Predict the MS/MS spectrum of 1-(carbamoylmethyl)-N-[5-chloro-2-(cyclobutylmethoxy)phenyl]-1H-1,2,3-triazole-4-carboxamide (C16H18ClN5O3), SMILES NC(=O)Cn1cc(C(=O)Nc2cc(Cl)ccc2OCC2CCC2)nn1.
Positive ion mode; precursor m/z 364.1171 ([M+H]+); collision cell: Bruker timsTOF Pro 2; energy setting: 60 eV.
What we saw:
<mz>68.014</mz><i>44</i>
<mz>97.040</mz><i>28</i>
<mz>99.000</mz><i>76</i>
<mz>104.051</mz><i>22</i>
<mz>109.053</mz><i>39</i>
<mz>111.000</mz><i>34</i>
<mz>114.012</mz><i>43</i>
<mz>126.011</mz><i>21</i>
<mz>126.995</mz><i>51</i>
<mz>138.011</mz><i>44</i>
<mz>144.021</mz><i>22</i>
<mz>154.006</mz><i>65</i>
<mz>159.057</mz><i>22</i>
<mz>166.006</mz><i>100</i>
<mz>168.022</mz><i>28</i>
<mz>187.052</mz><i>57</i>
Collision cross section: 266.9
